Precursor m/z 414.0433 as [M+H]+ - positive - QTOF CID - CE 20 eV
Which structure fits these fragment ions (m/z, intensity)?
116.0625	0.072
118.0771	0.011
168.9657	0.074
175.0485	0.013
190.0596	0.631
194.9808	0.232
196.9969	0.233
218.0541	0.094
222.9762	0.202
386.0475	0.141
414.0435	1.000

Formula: C17H15BrF3N3O
Groups: amide, benzene ring, pyrazole, trifluoromethyl, aryl bromide
Smiles: O=C(N1CCc2[nH]nc(C(F)(F)F)c2C1)C1(c2ccc(Br)cc2)CC1
